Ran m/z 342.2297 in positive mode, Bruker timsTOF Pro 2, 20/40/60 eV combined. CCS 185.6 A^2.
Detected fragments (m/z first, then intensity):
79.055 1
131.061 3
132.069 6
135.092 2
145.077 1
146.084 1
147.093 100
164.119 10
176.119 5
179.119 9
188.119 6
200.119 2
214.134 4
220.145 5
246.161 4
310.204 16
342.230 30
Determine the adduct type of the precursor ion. [M+H]+
neutral_monoisotopic_mass: 341.2216
Which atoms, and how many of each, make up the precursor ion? C19H28N5O+
Give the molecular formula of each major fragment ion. 310.204 C18H24N5+, 188.119 C11H14N3+, 179.119 C10H15N2O+, 164.119 C9H14N3+, 147.093 C9H11N2+
Molecular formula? C19H27N5O
Can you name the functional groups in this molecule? methoxy; pyrrolidine; imidazole; pyrimidine
Annotated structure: COC1CC(c2nc(C)c(C)[nH]2)N(c2nc(C)nc3c2CCCC3)C1
